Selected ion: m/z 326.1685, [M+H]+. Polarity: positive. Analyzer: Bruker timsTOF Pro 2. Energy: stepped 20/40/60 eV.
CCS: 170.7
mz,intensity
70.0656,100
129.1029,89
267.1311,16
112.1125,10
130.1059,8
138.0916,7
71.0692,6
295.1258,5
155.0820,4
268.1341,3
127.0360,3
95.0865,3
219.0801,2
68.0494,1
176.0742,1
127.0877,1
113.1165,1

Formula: C16H21F2N3O2
Smiles: N(C)C(=O)C1CCCN1C(=O)NCC(C)c1ccc(F)c(F)c1
